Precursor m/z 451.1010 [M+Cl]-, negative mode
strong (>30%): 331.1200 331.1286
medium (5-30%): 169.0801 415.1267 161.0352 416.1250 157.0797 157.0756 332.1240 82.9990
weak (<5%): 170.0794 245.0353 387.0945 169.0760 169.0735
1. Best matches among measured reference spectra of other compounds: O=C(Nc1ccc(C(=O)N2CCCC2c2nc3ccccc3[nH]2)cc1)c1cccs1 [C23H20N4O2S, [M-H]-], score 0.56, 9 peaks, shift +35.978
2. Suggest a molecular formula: C23H20N4O2S
3. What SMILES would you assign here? O=C(Nc1cccc(C(=O)N2CCCC2c2nc3ccccc3[nH]2)c1)c1cccs1
4. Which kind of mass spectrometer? Bruker timsTOF Pro 2
5. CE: 40 eV
6. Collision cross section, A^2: 204.5
